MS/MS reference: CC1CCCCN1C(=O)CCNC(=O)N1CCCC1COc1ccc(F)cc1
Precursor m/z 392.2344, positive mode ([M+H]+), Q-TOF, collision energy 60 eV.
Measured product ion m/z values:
82.066 375
83.073 207
83.086 213
84.081 569
95.030 262
98.097 167
100.113 907
110.060 347
126.092 444
154.123 999
197.128 184
222.093 507
CCS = 196.1
